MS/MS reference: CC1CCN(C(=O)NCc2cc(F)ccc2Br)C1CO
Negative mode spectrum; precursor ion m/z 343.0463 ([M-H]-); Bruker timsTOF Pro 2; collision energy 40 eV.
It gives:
- LARGE, 30-100%: 78.920
- MEDIUM, 5-30%: 148.020 227.947
- SMALL, 0-5%: 96.082
CCS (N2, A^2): 172.1
